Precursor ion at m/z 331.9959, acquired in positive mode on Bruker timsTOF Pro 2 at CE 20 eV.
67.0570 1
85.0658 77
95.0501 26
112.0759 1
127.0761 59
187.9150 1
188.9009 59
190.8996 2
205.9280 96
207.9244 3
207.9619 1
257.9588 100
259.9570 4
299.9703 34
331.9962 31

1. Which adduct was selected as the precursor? [M+H]+
2. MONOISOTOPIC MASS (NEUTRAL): 330.9878
3. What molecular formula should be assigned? C12H14BrNO3S
4. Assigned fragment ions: 299.9703 C11H11BrNO2S+, 257.9588 C9H9BrNOS+, 205.9280 C5H5BrNOS+, 188.9009 C5H2BrOS+, 127.0761 C7H11O2+, 95.0501 C6H7O+, 85.0658 C5H9O+
5. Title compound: methyl 3-[(5-bromothiophen-2-yl)formamido]-3-cyclopropylpropanoate
6. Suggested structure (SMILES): COC(=O)CC(NC(=O)c1ccc(Br)s1)C1CC1
